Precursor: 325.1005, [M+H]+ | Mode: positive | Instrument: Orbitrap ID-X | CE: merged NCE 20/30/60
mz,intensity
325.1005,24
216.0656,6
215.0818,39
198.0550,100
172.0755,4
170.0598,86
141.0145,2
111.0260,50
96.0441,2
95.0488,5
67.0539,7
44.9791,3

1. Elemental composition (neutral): C18H16N2O2S
2. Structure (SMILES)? O=C(NCCc1cccs1)c1cccc(Oc2ccccn2)c1
